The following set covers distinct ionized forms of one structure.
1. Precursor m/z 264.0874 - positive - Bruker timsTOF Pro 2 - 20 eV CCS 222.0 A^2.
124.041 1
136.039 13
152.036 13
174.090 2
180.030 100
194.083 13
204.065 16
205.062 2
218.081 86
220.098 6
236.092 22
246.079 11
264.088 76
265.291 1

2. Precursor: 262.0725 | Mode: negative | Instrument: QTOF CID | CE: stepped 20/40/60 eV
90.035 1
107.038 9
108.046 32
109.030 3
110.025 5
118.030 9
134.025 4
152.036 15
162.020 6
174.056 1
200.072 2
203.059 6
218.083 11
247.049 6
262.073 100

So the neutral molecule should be 263.0801 from 264.0874 as [M+H]+; 263.0798 from 262.0725 as [M-H]-.
{"formula": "C13H13NO5", "fragments": "from the [M+H]+ precursor, 236.092 C12H14NO4+, 218.081 C12H12NO3+, 204.065 C11H10NO3+, 194.083 C10H12NO3+, 180.030 C8H6NO4+", "name": "4-(3,3-dimethyl-2,5-dioxopyrrolidin-1-yl)-2-hydroxybenzoic acid", "smiles": "CC1(C)CC(=O)N(c2ccc(C(=O)O)c(O)c2)C1=O"}
